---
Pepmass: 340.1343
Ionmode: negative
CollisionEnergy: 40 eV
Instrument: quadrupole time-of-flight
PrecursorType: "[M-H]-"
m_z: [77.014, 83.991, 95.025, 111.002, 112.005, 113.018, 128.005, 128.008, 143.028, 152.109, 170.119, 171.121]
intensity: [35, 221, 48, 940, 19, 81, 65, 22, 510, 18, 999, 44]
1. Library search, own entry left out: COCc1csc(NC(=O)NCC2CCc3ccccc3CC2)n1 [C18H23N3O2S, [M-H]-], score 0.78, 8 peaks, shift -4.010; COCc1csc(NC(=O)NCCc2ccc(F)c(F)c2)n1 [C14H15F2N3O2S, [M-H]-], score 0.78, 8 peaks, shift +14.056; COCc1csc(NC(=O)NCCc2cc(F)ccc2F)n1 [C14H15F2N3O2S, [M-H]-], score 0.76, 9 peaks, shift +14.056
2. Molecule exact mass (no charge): 341.1409
3. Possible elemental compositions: C15H23N3O4S (+1.9 ppm), C12H21F6NO3 (-2.9 ppm), C10H21ClF5N5 (+3.0 ppm); 53 CHNOPSFCl formulas within 10 ppm
4. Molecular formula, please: C15H23N3O4S
5. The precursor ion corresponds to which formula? C15H22N3O4S-
6. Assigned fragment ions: 170.119 C9H16NO2-; 143.028 C5H7N2OS-; 111.002 C4H3N2S-
7. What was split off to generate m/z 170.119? C6H6N2O2S
8. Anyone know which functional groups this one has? carboxylic acid, methoxy, urea, thiazole
9. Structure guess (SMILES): c1(COC)csc(NC(=O)NC(C)C2CC(C(=O)O)C2(C)C)n1
